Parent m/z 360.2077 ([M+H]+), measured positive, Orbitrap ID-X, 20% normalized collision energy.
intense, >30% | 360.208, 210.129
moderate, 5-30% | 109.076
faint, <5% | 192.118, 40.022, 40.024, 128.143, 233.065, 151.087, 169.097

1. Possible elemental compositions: C15H27ClFN7 (+1.0 ppm), C20H26FN3O2 (-1.3 ppm), C13H23F2N9O (+3.0 ppm), C15H29N5O3S (+3.7 ppm), C17H27F2N3O3 (-4.5 ppm); 20 CHNOPSFCl formulas within 5 ppm
2. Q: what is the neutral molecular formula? C20H26FN3O2
3. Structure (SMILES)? Cc1n[nH]c(C)c1CCC(=O)N1CCC(CO)(Cc2ccc(F)cc2)C1
